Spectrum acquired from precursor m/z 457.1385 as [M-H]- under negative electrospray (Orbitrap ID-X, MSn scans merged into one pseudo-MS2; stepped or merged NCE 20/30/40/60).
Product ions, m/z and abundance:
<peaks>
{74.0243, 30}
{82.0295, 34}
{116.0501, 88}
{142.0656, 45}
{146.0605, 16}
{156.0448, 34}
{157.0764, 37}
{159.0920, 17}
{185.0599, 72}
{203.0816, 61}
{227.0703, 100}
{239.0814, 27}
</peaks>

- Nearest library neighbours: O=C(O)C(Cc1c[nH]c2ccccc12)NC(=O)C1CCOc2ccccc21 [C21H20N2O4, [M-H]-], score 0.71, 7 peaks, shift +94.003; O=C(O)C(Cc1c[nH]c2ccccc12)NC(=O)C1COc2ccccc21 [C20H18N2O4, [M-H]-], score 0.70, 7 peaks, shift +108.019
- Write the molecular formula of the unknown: C26H22N2O6
- Fragment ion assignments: 227.0703 C14H11O3-; 203.0816 C11H11N2O2-; 185.0599 C12H9O2-; 157.0764 C10H9N2-; 142.0656 C10H8N-; 116.0501 C8H6N-; 82.0295 C4H4NO-; 74.0243 C2H4NO2-
- Can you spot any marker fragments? 74.0243 = glycinate
- Compound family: Phenylpropanoids and polyketides > Coumarins and derivatives > Furanocoumarins
- Name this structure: EiM07-29544
- Inferred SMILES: c12cc3oc(=O)c(CC(=O)NC(Cc4c[nH]c5ccccc45)C(=O)O)c(C)c3cc1c(C)co2
